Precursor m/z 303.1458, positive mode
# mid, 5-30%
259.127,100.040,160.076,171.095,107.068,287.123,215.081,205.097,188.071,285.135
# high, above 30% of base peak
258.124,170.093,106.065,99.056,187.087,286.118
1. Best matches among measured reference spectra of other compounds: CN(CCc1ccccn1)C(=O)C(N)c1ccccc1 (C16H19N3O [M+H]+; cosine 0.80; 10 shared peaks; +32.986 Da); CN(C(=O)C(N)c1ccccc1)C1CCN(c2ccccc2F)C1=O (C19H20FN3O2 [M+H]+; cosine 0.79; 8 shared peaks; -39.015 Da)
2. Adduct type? [M+H]+
3. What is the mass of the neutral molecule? 302.1379
4. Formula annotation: C15H18N4O3
5. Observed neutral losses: H3N (ammonia) to 286.118; CH3NO (formamide (or NH3 + CO)) to 258.124
6. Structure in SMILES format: Cc1cc(NC(=O)CN(C)C(=O)C(N)c2ccccc2)no1
7. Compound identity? 2-amino-N-methyl-N-{[(5-methyl-1,2-oxazol-3-yl)carbamoyl]methyl}-2-phenylacetamide
8. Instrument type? Bruker timsTOF Pro 2
9. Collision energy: 20 eV
10. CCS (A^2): 173.9
